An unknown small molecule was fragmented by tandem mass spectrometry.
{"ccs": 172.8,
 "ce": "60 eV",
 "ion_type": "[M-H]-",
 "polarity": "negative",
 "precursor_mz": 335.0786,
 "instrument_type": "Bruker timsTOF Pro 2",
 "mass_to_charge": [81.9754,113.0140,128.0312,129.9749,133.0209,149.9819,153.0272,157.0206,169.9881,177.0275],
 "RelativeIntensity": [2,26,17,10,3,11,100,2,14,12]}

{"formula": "C15H14F2N4OS", "smiles": "CCN(CCC#N)C(=O)c1csc(Nc2cc(F)cc(F)c2)n1"}
